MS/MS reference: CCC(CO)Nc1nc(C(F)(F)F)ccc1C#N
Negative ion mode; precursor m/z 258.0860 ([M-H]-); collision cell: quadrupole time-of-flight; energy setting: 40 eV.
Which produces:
186.0287: 100 <C7H3F3N3->
151.0113: 32 <C7HF2N2->
116.0249: 21 <C6H2N3->
185.0328: 14 <C8H4F3N2->
212.0449: 10 <C9H5F3N3->
171.0174: 9 <C7H2F3N2->
161.0319: 4 <C6H4F3N2->
CCS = 150.2
